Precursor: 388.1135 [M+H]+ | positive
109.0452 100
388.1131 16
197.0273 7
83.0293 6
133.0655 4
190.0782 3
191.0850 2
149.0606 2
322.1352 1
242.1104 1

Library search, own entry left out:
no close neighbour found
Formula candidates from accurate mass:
C19H18FN3O3S (+2.4 ppm), C14H25Cl2FN3O2P (+4.3 ppm), C14H21N5O4S2 (+7.0 ppm), C11H17ClF3N7O3 (+7.4 ppm); 138 CHNOPSFCl formulas within 10 ppm
What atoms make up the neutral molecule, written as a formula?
C19H18FN3O3S
Interpreted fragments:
197.0273 C9H9O3S+; 109.0452 C7H6F+
Annotated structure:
CC1Cc2cc(S(=O)(=O)Nc3ccnn3Cc3ccc(F)cc3)ccc2O1
Which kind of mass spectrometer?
Bruker timsTOF Pro 2
CE:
20/40/60 eV combined
CCS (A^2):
192.9
